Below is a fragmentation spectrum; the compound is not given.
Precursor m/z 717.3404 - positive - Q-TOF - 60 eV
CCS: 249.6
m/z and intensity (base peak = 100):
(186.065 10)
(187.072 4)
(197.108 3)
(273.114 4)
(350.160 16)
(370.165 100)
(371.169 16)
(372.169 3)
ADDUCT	[2M+Na]+
FORMULA	C17H22FN5O2
SMILES	Cc1cnc(C(=O)N(C)CC2CC(F)CN2Cc2cc(C)no2)cn1
